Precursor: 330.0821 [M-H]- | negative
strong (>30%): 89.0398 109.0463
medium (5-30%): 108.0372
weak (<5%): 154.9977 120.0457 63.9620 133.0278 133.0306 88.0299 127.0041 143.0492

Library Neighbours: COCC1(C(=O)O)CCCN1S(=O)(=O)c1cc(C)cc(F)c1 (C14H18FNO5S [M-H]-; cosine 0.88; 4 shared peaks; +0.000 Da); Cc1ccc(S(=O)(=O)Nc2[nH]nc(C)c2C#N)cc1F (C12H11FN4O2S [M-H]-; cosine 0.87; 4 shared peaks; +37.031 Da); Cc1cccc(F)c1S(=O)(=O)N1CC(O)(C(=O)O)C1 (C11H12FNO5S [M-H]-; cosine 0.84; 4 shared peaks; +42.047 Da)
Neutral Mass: 331.0890
Candidate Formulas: C14H18FNO5S (+1.2 ppm), C10H23ClN3O3PS (+2.3 ppm), C12H15F2N5O2S (-6.3 ppm), C14H15F2NO6 (+8.0 ppm), C9H16F3N5O3S (-9.7 ppm); 65 CHNOPSFCl formulas within 10 ppm
Formula: C14H18FNO5S
Name: 1-(2-fluoro-3-methylbenzenesulfonyl)-2-(methoxymethyl)pyrrolidine-2-carboxylic acid
Smiles: COCC1(C(=O)O)CCCN1S(=O)(=O)c1cccc(C)c1F
Instrument: Bruker timsTOF Pro 2
Collision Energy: 60 eV
Ccs: 166.2
